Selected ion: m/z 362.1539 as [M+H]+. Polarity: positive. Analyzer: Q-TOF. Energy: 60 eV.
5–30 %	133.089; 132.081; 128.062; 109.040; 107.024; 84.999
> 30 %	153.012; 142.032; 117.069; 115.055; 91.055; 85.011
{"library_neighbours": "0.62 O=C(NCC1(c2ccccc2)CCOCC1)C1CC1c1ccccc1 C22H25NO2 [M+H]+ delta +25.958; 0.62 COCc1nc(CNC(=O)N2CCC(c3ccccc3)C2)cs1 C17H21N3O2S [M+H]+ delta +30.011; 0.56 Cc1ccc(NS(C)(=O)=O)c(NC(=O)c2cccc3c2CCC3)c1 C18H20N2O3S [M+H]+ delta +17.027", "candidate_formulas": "C18H23N3O3S (+1.7 ppm), C11H26ClFN5O3P (+5.7 ppm), C20H24ClNO3 (+6.0 ppm); 77 CHNOPSFCl formulas within 10 ppm", "formula": "C18H23N3O3S", "rdbe": "9", "smiles": "COCc1nc(CNC(=O)N2CCOC(C)(c3ccccc3)C2)cs1"}
